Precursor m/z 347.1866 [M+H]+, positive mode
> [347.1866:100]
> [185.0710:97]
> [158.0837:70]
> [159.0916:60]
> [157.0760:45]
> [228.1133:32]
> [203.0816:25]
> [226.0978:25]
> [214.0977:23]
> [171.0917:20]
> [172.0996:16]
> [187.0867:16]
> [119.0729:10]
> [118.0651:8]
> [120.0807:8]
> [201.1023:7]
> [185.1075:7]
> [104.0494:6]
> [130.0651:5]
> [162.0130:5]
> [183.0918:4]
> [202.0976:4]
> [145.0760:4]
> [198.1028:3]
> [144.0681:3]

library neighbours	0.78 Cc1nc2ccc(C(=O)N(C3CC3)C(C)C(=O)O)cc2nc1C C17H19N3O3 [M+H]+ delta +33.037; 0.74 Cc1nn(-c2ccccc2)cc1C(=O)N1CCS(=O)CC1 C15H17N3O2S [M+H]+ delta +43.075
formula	C21H22N4O
fragments	228.1133 C13H14N3O+, 185.0710 C11H9N2O+, 159.0916 C10H11N2+, 158.0837 C10H10N2+, 157.0760 C10H9N2+
smiles	Cn1cc(-c2ccncc2)cc1C(=O)N1CCN(c2ccccc2)CC1
instrument	Orbitrap ID-X
collision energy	NCE 60
